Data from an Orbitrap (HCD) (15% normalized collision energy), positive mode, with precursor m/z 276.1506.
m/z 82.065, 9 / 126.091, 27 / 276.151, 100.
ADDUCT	[M+H]+
CANDIDATE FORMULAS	C15H18FN3O (-0.2 ppm), C7H20ClF2N7 (-1.3 ppm), C18H17N3 (+3.9 ppm), C12H19F2N3O2 (-4.4 ppm), C10H18F5N3 (+4.5 ppm); 6 CHNOPSFCl formulas within 5 ppm
FORMULA	C15H18FN3O
PRECURSOR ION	C15H19FN3O+
GROUPS	secondary amine; benzene ring; pyrrolidine; aryl fluoride
SMILES	Cc1ccc(-c2noc(CCC3CCNC3)n2)cc1F
